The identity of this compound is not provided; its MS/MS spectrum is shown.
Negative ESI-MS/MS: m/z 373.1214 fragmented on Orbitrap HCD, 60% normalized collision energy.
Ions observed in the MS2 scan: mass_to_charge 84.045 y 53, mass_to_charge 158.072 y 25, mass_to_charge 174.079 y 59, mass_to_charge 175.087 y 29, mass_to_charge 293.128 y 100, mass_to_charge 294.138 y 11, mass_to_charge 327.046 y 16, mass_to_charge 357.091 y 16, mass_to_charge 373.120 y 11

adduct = [M-H]-
fragments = 175.087 C10H11N2O-, 174.079 C10H10N2O-, 84.045 C4H6NO-
formula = C19H22N2O4S
rdbe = 10
smiles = COc1cc(C)c(C)cc1S(=O)(=O)Nc1ccc(N2CCCC2=O)cc1
